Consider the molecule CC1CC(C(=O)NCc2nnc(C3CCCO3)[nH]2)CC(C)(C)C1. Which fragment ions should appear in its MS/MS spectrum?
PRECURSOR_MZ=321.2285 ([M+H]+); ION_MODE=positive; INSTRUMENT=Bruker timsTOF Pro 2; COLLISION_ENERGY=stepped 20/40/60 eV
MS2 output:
ProductMz: 69.071 83.086 96.045 122.072 125.133 134.072 140.082 152.082 169.109 303.218 321.229
Rel. Int.: 0.13 0.11 0.10 0.05 0.17 0.09 0.02 0.23 0.91 0.09 1.00
ion: [C5H9+] [C6H11+] [C5H6NO+] [C6H8N3+] [C9H17+] [C7H8N3+] [C6H10N3O+] [C7H10N3O+] [C7H13N4O+] [C17H27N4O+] [C17H29N4O2+]
Collision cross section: 188.3
